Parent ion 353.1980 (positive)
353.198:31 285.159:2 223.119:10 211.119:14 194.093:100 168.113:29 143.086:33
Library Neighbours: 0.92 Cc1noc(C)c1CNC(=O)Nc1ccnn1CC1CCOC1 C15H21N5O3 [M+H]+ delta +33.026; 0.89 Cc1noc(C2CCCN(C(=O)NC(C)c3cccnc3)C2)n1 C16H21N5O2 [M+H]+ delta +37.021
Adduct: [M+H]+
Formula: C20H24N4O2
Fragments: 223.119 C10H15N4O2+, 211.119 C9H15N4O2+, 194.093 C9H12N3O2+, 168.113 C8H14N3O+, 143.086 C11H11+
Smiles: N(C(=O)N1CCOC(Cn2cccn2)C1)C1C2CCc3ccccc3C21
Instrument: Bruker timsTOF Pro 2
Collision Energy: 20 eV
Ccs: 187.2
